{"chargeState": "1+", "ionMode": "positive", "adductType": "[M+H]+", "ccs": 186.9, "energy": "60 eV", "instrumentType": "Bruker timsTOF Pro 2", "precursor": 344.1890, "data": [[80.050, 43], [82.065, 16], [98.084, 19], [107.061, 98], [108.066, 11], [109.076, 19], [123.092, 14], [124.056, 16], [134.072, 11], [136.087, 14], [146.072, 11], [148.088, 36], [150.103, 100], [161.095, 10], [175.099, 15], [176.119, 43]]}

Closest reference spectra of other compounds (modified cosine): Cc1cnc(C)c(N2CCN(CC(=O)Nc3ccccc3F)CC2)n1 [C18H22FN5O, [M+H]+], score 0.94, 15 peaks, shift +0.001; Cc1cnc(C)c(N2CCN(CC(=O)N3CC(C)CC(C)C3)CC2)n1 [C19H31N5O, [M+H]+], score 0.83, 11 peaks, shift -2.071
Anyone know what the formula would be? C18H22FN5O
Peak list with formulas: 146.072 C8H8N3+, 136.087 C7H10N3+, 124.056 C7H7FN+, 109.076 C6H9N2+, 107.061 C6H7N2+, 98.084 C5H10N2+, 82.065 C5H8N+, 80.050 C5H6N+
SMILES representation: Cc1cnc(C)c(N2CCN(CC(=O)Nc3ccc(F)cc3)CC2)n1
